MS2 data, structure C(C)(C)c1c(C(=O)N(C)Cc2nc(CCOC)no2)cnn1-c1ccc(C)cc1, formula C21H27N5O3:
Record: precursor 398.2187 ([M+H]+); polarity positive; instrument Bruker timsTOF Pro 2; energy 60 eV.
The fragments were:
91.055 16 C7H7+
118.065 16
130.065 16
144.081 10
157.085 17
158.095 23
159.065 13
169.076 9 C11H9N2+
171.095 9
172.111 10
183.092 37 C12H11N2+
185.072 14 C11H9N2O+
197.071 28 C12H9N2O+
199.123 17 C13H15N2+
211.087 100 C13H11N2O+
227.118 54 C14H15N2O+
CCS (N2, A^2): 189.6
